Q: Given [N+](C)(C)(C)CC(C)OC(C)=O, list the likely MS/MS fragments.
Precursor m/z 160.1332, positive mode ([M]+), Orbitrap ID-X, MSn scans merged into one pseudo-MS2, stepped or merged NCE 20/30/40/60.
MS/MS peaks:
small peaks, below 5%: 60.0804 [C3H10N+], 86.0033, 91.0539
mid-size peaks, 5-30%: 80.0242, 160.1330 [C8H18NO2+]
big peaks, above 30% of base peak: 43.0177 [C2H3O+], 101.0593 [C5H9O2+]
